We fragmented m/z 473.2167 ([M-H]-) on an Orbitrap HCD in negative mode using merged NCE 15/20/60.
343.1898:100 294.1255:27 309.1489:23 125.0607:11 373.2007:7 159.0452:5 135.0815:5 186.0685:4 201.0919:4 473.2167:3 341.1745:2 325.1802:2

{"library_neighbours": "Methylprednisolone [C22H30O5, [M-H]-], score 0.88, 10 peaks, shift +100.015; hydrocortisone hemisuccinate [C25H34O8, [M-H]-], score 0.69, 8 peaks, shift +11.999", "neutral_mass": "474.2254", "formula": "C26H34O8", "fragments": "343.1898 C21H27O4-, 309.1489 C20H21O3-, 294.1255 C19H18O3-", "class": "Steroids and steroid derivatives / Pregnane steroids", "name": "Methylprednisolone hemisuccinate", "smiles": "CC1CC2C(C(O)CC3(C)C2CCC3(O)C(=O)COC(=O)CCC(=O)O)C2(C)C=CC(=O)C=C12"}
